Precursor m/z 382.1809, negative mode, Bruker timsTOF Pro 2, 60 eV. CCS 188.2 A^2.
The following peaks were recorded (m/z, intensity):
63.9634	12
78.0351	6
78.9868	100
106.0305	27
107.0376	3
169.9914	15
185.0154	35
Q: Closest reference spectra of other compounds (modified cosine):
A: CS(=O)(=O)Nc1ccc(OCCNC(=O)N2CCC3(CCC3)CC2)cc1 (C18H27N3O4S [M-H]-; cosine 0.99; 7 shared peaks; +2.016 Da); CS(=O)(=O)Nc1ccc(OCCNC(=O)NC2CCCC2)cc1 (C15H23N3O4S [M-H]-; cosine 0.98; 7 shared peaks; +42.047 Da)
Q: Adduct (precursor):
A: [M-H]-
Q: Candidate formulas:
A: C18H29N3O4S (+0.8 ppm), C17H32F2NO2PS (+5.8 ppm), C17H32Cl2FN3O (-6.4 ppm), C21H31ClFNS (+8.3 ppm); 63 CHNOPSFCl formulas within 10 ppm
Q: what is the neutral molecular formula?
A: C18H29N3O4S
Q: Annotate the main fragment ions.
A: 185.0154 C7H7NO3S-; 106.0305 C6H4NO-; 78.9868 CH3O2S-
Q: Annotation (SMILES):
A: CC1CCCC(NC(=O)NCCOc2ccc(NS(C)(=O)=O)cc2)CC1
